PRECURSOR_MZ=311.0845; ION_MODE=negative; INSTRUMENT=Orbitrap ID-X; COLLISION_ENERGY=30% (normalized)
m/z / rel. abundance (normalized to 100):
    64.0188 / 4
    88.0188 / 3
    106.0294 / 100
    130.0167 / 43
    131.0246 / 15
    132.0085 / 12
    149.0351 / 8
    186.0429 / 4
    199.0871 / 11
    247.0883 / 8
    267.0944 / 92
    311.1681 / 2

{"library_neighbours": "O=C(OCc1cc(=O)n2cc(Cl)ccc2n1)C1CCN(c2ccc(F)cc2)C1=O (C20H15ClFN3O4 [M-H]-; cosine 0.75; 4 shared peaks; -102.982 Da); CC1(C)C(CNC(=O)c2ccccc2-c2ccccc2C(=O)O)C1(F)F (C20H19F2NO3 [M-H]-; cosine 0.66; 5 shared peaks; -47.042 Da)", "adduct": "[M-H]-", "candidate_formulas": "C14H14F2N2O4 (-1.2 ppm), C11H21ClN2O4S (+2.3 ppm), C14H18Cl2N4 (+3.0 ppm), C13H12N8S (+3.9 ppm), C9H17F5N2O2S (-4.2 ppm); 30 CHNOPSFCl formulas within 5 ppm", "formula": "C14H14F2N2O4", "precursor_ion": "C14H13F2N2O4-", "fragments": "267.0944 C13H13F2N2O2-; 132.0085 C7H2NO2-; 131.0246 C7H3N2O-; 130.0167 C7H2N2O-; 106.0294 C6H4NO-", "groups": "carboxylic acid, amide, furan", "smiles": "C=CCC(C)(NC(=O)c1cc2occ(C(=O)O)c2[nH]1)C(F)F"}
